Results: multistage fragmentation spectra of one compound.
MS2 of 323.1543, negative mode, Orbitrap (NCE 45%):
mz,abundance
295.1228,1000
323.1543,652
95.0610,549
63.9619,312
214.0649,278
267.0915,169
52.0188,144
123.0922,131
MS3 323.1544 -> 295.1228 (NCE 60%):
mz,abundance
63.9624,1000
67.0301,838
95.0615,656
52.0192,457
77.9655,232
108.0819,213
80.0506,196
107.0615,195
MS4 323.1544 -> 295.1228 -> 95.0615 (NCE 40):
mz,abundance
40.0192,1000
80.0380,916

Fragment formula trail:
C15H23N4O2S- -(C2H4)-> C13H19N4O2S- -(C8H12N2O2S)-> C5H7N2-
What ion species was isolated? [M-H]-
What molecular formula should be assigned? C15H24N4O2S
Which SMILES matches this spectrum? C1CCC12NCCC2NS(=O)(=O)c1ccnn1CC1CCC1
